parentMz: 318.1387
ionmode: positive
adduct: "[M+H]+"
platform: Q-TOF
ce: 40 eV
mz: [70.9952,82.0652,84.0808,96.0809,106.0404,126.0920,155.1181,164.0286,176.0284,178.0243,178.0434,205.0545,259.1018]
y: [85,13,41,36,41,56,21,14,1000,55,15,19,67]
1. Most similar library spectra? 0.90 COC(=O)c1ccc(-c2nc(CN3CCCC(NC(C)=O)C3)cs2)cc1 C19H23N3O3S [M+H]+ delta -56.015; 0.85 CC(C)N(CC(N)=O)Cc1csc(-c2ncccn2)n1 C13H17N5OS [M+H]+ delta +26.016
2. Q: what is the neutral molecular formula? C15H19N5OS
3. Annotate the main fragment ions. 259.1018 C13H15N4S+; 176.0284 C8H6N3S+; 126.0920 C7H12NO+
4. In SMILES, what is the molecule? CC(=O)NC1CCCN(Cc2csc(-c3ncccn3)n2)C1
